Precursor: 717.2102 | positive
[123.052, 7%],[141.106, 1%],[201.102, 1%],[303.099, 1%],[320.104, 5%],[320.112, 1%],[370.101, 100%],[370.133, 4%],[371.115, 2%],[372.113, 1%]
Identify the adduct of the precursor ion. [2M+Na]+. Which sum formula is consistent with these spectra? C14H19F2N3O3S. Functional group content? sulfone, aniline nitrogen, urea, benzene ring, piperazine. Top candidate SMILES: CN(C)C(=O)N1CCN(c2ccccc2S(=O)(=O)C(F)F)CC1. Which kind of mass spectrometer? Bruker timsTOF Pro 2. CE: 60 eV. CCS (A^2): 240.5.
